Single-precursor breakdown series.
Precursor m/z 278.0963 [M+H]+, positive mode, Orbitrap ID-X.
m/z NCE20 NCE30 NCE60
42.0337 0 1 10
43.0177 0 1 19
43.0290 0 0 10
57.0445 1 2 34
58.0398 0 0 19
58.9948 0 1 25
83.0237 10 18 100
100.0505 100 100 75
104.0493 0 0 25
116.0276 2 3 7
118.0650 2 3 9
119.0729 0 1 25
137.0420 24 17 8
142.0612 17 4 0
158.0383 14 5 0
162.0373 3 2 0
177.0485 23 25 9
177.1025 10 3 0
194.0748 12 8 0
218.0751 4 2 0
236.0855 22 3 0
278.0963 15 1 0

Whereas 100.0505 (C3H6N3O+) is the most intense fragment under gentle conditions, 83.0237 (C3H3N2O+) prevails under harsh ones.
1. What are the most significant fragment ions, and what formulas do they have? 236.0855 C11H14N3OS+, 194.0748 C9H12N3S+, 177.0485 C9H9N2S+, 158.0383 C5H8N3OS+, 142.0612 C5H8N3O2+, 137.0420 C8H9S+, 119.0729 C8H9N+, 100.0505 C3H6N3O+
2. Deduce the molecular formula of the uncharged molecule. C13H15N3O2S
3. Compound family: Benzenoids > Benzene and substituted derivatives
4. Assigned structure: CC(=O)NC1=NN(C(C)=O)C(C)(c2ccccc2)S1
